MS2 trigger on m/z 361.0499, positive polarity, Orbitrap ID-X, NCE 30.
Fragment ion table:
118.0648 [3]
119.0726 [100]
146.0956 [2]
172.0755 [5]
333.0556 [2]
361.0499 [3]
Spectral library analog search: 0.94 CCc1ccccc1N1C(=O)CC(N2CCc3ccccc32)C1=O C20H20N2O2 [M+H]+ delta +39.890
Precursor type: [M+H]+
Candidate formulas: C12H19F2O4PS2 (-1.2 ppm), C18H14Cl2N2O2 (-1.7 ppm), C8H16F3O10P (-1.9 ppm), C12H11F3N6S2 (-3.5 ppm), C14H15ClFN2O4P (-4.4 ppm); 80 CHNOPSFCl formulas within 5 ppm
Determine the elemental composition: C18H14Cl2N2O2
Precursor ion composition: C18H15Cl2N2O2+
Which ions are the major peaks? 172.0755 C11H10NO+; 119.0726 C8H9N+; 118.0648 C8H8N+
What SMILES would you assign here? O=C1CC(N2CCc3ccccc32)C(=O)N1c1cc(Cl)cc(Cl)c1
